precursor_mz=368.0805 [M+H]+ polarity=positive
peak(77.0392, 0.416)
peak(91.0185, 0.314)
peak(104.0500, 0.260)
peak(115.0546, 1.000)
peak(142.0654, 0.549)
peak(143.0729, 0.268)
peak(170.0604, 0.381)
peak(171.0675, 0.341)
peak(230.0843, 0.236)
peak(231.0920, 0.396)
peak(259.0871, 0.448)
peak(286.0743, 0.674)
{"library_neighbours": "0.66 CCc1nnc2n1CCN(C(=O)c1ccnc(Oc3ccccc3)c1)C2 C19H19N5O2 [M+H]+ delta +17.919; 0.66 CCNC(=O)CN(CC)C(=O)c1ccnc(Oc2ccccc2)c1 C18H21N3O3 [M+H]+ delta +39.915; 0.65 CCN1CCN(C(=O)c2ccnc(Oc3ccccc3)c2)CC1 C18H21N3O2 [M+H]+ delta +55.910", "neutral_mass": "367.0724", "formula": "C19H14ClN3O3", "precursor_ion": "C19H15ClN3O3+", "fragments": "259.0871 C17H11N2O+; 170.0604 C11H8NO+; 142.0654 C10H8N+; 91.0185 C6H3O+; 77.0392 C6H5+", "diagnostic_ions": "77.0392 = phenyl", "groups": "amide; benzene ring; pyridine; aryl chloride", "smiles": "NC(=O)c1ccc(Cl)c(NC(=O)c2ccnc(Oc3ccccc3)c2)c1", "instrument": "Bruker timsTOF Pro 2", "collision_energy": "60 eV", "ccs": "181.9"}
